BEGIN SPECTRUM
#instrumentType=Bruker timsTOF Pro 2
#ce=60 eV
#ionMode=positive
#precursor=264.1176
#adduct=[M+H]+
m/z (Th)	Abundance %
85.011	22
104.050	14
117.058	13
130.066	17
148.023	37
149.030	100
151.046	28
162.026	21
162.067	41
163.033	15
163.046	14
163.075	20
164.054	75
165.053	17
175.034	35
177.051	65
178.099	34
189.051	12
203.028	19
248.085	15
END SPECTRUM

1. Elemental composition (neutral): C13H17N3OS
2. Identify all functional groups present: thiazole
3. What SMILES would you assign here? [nH]1nc(CC)c(CC)c(-c2nc(CC)cs2)c1=O
